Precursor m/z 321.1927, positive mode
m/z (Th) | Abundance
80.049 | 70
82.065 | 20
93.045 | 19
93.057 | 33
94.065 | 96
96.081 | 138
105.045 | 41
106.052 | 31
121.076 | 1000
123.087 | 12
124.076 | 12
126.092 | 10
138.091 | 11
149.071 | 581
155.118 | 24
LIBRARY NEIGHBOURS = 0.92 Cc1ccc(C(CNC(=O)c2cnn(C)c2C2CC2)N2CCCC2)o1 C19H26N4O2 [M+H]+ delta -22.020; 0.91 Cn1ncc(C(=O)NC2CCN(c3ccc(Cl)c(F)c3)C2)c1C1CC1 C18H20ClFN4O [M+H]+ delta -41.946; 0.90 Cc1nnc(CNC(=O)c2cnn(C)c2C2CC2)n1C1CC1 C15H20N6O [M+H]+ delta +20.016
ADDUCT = [M+H]+
CANDIDATE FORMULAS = C16H24N4O3 (+1.8 ppm), C15H29ClN2O3 (-3.9 ppm), C14H21FN8 (-5.9 ppm), C16H24F4N2 (-6.7 ppm), C13H28N4O3S (-8.7 ppm); 18 CHNOPSFCl formulas within 10 ppm
FORMULA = C16H24N4O3
SMILES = CNC(=O)CC1(O)CCCN(C(=O)c2cnn(C)c2C2CC2)C1
INSTRUMENT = Bruker timsTOF Pro 2
COLLISION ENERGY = 40 eV
CCS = 173.2
